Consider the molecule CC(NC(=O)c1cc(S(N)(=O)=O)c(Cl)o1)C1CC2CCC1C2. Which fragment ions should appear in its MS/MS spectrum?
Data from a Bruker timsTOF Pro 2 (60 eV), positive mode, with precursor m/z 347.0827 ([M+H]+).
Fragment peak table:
67.0551 (13)
77.0390 (9)
79.0547 (44)
81.0704 (100)
87.9952 (10)
91.9895 (5)
92.9976 (6)
106.9356 (10)
116.9746 (4)
118.9358 (8)
190.9206 (7)
207.9471 (38)
Ion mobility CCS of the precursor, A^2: 186.4
